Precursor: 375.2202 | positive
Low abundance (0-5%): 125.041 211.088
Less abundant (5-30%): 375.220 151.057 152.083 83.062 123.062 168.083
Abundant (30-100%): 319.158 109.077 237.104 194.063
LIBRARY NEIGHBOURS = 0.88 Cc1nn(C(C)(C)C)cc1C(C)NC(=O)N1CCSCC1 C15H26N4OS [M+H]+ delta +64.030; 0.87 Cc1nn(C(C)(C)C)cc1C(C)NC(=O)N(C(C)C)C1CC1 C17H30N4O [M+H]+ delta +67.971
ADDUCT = [M+H]+
FORMULA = C20H27FN4O2
FRAGMENTS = 319.158 C16H20FN4O2+; 237.104 C12H14FN2O2+; 194.063 C10H9FNO2+
SMILES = Cc1nn(C(C)(C)C)cc1C(C)NC(=O)N1CCOc2cccc(F)c2C1
NAME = N-[1-(1-tert-butyl-3-methyl-1H-pyrazol-4-yl)ethyl]-6-fluoro-2,3,4,5-tetrahydro-1,4-benzoxazepine-4-carboxamide
INSTRUMENT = Bruker timsTOF Pro 2
COLLISION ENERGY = stepped 20/40/60 eV
CCS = 186.9
